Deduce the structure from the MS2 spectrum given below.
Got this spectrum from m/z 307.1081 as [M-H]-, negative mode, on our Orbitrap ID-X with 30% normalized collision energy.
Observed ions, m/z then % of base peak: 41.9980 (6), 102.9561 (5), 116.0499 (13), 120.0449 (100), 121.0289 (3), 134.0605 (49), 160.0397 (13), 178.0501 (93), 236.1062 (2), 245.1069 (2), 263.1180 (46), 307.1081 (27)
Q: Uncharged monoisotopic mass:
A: 308.1161
Q: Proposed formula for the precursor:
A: C18H15N2O3-
Q: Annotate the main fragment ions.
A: 263.1180 C17H15N2O-; 178.0501 C9H8NO3-; 160.0397 C9H6NO2-; 134.0605 C8H8NO-; 120.0449 C7H6NO-; 116.0499 C8H6N-; 41.9980 CNO-
Q: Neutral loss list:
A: CO2 (carbon dioxide) to 263.1180
Q: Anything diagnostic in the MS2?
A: 41.9980 = cyanate
Q: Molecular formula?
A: C18H16N2O3
Q: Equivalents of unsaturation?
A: 12
Q: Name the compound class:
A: Benzenoids > Benzene and substituted derivatives
Q: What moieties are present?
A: carboxylic acid; amide; benzene ring; indole
Q: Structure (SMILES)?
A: O=C(NC(Cc1c[nH]c2ccccc12)C(=O)O)c1ccccc1
Q: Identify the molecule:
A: N-benzoyltryptophan
